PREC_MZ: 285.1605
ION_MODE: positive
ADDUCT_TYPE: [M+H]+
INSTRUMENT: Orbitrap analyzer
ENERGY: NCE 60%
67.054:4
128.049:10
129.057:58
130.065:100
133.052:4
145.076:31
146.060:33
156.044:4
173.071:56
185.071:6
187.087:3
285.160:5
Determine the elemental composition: C17H20N2O2
Which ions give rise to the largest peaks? 173.071 C10H9N2O+, 145.076 C9H9N2+, 130.065 C9H8N+, 129.057 C9H7N+, 128.049 C9H6N+
Predicted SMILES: O=C(NCC1(CO)CCCC1)c1ccnc2ccccc12
